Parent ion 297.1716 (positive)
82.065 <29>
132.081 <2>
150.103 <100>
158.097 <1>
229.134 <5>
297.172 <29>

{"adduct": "[M+H]+", "candidate_formulas": "C17H20N4O (+2.1 ppm), C14H26F2O2S (+7.3 ppm), C12H26FN2O3P (-7.4 ppm), C14H24N4OS (-9.3 ppm); 20 CHNOPSFCl formulas within 10 ppm", "formula": "C17H20N4O", "groups": "amide; tertiary amine; benzene ring; pyrazole", "smiles": "CC(C(=O)N1CCc2ccccc21)N1CC(n2cccn2)C1", "instrument": "Bruker timsTOF Pro 2", "collision_energy": "20 eV", "ccs": "173.2"}
